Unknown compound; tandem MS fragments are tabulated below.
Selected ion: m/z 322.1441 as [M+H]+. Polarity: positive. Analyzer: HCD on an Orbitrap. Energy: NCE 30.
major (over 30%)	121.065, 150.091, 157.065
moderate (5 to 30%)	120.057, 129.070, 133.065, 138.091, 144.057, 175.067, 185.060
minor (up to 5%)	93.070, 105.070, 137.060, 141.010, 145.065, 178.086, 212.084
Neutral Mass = 321.1365
Precursor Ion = C20H20NO3+
Fragments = 157.065 C11H9O+, 150.091 C9H12NO+, 121.065 C8H9O+
Formula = C20H19NO3
Rdbe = 12
Groups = amide, phenol, benzene ring
Smiles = c1(O)cccc(CCNC(=O)COc2ccc3ccccc3c2)c1
Name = N-[2-(3-hydroxyphenyl)ethyl]-2-(naphthalen-2-yloxy)acetamide
